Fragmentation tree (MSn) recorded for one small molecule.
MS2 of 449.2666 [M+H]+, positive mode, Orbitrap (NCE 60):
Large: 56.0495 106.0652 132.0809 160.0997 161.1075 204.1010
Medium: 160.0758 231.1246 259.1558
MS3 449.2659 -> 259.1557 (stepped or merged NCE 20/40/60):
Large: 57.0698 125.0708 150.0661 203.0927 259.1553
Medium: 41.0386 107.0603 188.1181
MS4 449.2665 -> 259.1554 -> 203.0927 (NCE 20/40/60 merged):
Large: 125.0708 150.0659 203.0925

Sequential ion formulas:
C25H33N6O2+ -(C11H14N2O)-> C14H19N4O+ -(C4H8)-> C10H11N4O+
Q: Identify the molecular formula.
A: C25H32N6O2
Q: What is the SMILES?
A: Cc1cc(C)nc(-n2nc(C(C)(C)C)cc2OCC(=O)N2CCN(c3ccccc3)CC2)n1
